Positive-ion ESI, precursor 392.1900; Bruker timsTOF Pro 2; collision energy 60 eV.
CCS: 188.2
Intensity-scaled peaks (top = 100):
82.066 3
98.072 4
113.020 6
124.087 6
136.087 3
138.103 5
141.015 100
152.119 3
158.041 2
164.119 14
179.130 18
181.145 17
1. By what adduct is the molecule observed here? [M+H]+
2. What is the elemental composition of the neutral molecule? C19H23F2N5O2
3. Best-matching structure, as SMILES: CCc1nc(C2CCN(C(=O)CCNC(=O)c3ccc(F)cc3F)CC2)n[nH]1
